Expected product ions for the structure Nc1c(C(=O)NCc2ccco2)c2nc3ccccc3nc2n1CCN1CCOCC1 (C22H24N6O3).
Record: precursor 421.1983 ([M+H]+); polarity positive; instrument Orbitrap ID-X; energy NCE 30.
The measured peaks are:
STRONG (over 30%): 81.033 [C5H5O+]	114.091 [C6H12NO+]	324.145 [C17H18N5O2+]	342.156
MEDIUM (5 to 30%): 237.077 [C13H9N4O+]	255.087	404.172 [C22H22N5O3+]
